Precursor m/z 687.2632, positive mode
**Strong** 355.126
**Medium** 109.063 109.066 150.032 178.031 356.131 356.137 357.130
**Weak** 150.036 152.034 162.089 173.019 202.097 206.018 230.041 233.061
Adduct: [2M+Na]+
Formula: C17H20N2O5
Fragments: 355.126 C17H20N2NaO5+; 109.066 C7H9O+
Rdbe: 9
Smiles: COc1cc(C(=O)NC(C)Cc2ccco2)ccc1OCC(N)=O
Instrument: Bruker timsTOF Pro 2
Collision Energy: 60 eV
Ccs: 254.3
